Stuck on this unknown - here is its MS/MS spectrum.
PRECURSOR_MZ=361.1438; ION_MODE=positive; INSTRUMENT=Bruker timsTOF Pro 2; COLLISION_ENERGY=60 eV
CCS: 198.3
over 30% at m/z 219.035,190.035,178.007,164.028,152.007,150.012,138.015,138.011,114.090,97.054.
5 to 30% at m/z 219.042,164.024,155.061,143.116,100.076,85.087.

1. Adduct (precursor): [M+H]+
2. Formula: C18H21ClN4O2
3. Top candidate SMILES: Cc1[nH]c(-c2cccc(Cl)c2)nc1C(=O)N1CC2OCCN(C)C2C1
